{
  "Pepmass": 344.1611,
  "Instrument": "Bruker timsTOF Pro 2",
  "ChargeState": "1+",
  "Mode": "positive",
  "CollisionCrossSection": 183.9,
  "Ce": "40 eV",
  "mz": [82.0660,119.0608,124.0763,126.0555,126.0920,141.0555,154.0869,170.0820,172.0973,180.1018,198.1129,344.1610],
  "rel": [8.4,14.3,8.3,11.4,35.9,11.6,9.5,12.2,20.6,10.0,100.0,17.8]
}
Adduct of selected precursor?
[M+H]+
Neutral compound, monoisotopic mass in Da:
343.1532
Possible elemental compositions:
C18H21N3O4 (+1.8 ppm), C14H25F3NO3P (+4.1 ppm), C13H21F4N3O3 (+5.6 ppm), C13H30ClN3OS2 (+5.7 ppm); 50 CHNOPSFCl formulas within 10 ppm
What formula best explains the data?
C18H21N3O4
Product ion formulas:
198.1129 C10H16NO3+; 172.0973 C8H14NO3+; 170.0820 C8H12NO3+; 126.0920 C7H12NO+; 119.0608 C7H7N2+
Identify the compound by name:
(3aS,7aS)-2-[2-(1H-1,3-benzodiazol-1-yl)propanoyl]-octahydropyrano[3,4-c]pyrrole-7a-carboxylic acid
Structure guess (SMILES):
CC(C(=O)N1CC2COCCC2(C(=O)O)C1)n1cnc2ccccc21
